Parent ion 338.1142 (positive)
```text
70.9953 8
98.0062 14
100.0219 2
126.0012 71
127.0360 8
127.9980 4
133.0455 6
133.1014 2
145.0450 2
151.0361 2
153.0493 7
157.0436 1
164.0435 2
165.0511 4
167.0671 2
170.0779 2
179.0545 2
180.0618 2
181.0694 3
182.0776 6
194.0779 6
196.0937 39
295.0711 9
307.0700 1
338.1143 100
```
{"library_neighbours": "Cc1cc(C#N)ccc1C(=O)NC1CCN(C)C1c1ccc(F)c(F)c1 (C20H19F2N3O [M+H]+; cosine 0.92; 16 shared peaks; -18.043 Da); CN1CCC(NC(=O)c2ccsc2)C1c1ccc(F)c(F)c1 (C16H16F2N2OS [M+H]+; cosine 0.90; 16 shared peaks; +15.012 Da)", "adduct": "[M+H]+", "formula": "C16H17F2N3OS", "fragments": "196.0937 C11H12F2N+, 126.0012 C5H4NOS+, 98.0062 C4H4NS+", "groups": "amide; tertiary amine; benzene ring; pyrrolidine; thiazole; aryl fluoride", "smiles": "N(C(=O)c1scnc1C)C1CCN(C)C1c1ccc(F)c(F)c1", "instrument": "Bruker timsTOF Pro 2", "collision_energy": "stepped 20/40/60 eV", "ccs": "180.5"}
